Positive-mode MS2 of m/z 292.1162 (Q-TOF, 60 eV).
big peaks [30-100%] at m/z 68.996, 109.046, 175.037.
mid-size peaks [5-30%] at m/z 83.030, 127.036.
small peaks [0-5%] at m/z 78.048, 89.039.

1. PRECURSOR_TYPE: [M+H]+
2. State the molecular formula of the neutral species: C13H16F3NO3
3. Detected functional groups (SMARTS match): alcohol, tertiary amine, benzene ring, trifluoromethyl
4. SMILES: CN(Cc1ccc(OC(F)(F)F)cc1)C1COCC1O
5. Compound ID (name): (3S,4R)-4-[methyl({[4-(trifluoromethoxy)phenyl]methyl})amino]oxolan-3-ol
